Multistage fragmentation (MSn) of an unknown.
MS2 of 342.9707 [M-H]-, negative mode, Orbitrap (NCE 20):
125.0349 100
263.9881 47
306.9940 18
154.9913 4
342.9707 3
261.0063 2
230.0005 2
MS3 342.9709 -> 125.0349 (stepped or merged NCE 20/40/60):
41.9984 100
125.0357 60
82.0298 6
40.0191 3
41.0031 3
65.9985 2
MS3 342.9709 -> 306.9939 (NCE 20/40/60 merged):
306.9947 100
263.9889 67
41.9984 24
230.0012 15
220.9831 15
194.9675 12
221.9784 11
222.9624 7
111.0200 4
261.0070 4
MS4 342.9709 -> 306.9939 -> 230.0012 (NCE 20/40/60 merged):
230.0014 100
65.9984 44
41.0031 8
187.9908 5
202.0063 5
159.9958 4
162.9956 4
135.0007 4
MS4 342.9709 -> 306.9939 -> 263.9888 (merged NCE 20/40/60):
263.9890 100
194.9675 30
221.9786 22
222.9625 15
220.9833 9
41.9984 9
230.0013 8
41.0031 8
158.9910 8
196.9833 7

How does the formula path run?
C13H9Cl2N2O3S- -(C8H4Cl2OS)-> C5H5N2O2-
C13H9Cl2N2O3S- -(ClH)-> C13H8ClN2O3S- -(CHNO)-> C12H7ClNO2S-
Q: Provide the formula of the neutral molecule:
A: C13H10Cl2N2O3S
Q: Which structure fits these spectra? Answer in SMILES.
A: O=C(CSCc1cc(=O)[nH]c(=O)[nH]1)c1ccc(Cl)cc1Cl
